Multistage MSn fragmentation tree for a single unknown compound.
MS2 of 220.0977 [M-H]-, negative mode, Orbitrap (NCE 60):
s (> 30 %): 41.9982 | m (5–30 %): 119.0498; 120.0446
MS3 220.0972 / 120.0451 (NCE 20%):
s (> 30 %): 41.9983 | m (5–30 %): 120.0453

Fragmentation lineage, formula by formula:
C12H14NO3-, minus C5H8O2 gives C7H6NO-
Anyone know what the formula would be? C12H15NO3. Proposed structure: CC(C)(C)NC(=O)c1ccccc1C(=O)O.
